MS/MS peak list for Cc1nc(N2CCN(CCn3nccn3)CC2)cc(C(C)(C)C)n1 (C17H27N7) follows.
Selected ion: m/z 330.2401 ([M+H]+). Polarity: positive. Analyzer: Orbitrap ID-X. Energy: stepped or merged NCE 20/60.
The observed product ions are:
s, over 30%: 330.2406, 192.1494 | m, 5 to 30%: 177.1260, 218.1653, 151.1228, 314.2092, 150.1276, 193.1337, 176.1181, 162.1024, 178.1339, 70.0649
